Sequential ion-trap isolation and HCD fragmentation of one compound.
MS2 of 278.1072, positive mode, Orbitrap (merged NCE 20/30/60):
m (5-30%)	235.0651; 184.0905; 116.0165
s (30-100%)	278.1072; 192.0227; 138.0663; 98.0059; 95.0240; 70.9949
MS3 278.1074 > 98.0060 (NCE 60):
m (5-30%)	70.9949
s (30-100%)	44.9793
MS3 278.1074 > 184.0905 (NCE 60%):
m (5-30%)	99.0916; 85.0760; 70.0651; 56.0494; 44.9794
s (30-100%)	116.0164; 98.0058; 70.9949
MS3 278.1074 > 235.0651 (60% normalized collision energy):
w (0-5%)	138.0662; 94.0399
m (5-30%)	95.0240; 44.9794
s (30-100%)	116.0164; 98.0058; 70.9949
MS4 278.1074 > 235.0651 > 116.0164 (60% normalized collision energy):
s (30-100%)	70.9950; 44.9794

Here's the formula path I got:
C12H16N5OS+ -(C8H12N4O)-> C4H4NS+
C12H16N5OS+ -(C4H2N2O)-> C8H14N3S+
C12H16N5OS+ -(C2H5N)-> C10H11N4OS+
{"adduct": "[M+H]+", "formula": "C12H15N5OS", "smiles": "O=C(c1ccn[nH]1)N1CCN(Cc2cscn2)CC1"}
